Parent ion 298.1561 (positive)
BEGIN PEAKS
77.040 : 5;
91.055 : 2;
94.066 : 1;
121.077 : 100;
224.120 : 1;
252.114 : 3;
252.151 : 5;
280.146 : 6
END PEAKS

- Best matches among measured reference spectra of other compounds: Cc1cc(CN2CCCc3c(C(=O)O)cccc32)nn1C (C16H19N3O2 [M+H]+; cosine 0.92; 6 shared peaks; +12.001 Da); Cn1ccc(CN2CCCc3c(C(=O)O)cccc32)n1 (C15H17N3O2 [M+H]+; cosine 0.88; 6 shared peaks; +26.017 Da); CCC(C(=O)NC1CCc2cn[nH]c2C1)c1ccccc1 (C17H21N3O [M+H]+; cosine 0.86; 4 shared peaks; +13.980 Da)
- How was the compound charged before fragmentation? [M+H]+
- Neutral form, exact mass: 297.1477
- So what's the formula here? C17H19N3O2
- The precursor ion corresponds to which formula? C17H20N3O2+
- Deduced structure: O=C(O)c1cccc2c1CCCN2Cc1cc2n(n1)CCC2
- Instrument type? Bruker timsTOF Pro 2
- Which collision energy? 40 eV
- CCS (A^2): 171.7
